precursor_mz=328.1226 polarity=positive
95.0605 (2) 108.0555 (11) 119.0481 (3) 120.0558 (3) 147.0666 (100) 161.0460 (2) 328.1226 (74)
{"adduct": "[M+H]+", "neutral_mass": "327.1154", "formula": "C16H17N5OS", "fragments": "147.0666 C7H7N4+", "groups": "amide; thioether; benzene ring; imidazole", "smiles": "CSc1ccc(NC(=O)CCNc2cnc3cnccn23)cc1", "name": "3-({IMIDAZO[1,2-A]PYRAZIN-3-YL}AMINO)-N-[4-(METHYLSULFANYL)PHENYL]PROPANAMIDE", "instrument": "Orbitrap ID-X", "collision_energy": "merged NCE 20/45/60"}
